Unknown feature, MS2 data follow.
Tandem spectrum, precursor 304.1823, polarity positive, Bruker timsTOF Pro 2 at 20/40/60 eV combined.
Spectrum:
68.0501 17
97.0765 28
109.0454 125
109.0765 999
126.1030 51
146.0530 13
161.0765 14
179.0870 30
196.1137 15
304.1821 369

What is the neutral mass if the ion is [M+H]+? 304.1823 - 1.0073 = 303.1750 Da.
15 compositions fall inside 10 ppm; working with C17H22FN3O (+1.1 ppm; RDBE 8).
Fragment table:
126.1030 C6H12N3+, loss of C11H11FO
109.0765 C6H9N2+, loss of C11H14FNO
109.0454 C7H6F+, loss of C10H17N3O; fluorobenzyl
Explained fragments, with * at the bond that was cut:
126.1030 *NCc1nc(C)c(C)[nH]1
109.0765 *Cc1nc(C)c(C)[nH]1
109.0454 *Cc1cccc(F)c1
Annotated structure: N-[(4,5-dimethyl-1H-imidazol-2-yl)methyl]-4-(3-fluorophenyl)-3-methylbutanamide (C17H22FN3O), Cc1nc(CNC(=O)CC(C)Cc2cccc(F)c2)[nH]c1C
